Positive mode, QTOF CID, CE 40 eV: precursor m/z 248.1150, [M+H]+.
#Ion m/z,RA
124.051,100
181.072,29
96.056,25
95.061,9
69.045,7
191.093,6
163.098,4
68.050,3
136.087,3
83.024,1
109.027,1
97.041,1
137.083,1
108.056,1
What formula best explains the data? C11H13N5O2
Structural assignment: Cn1c(=O)c2c(ncn2CCCC#N)n(C)c1=O
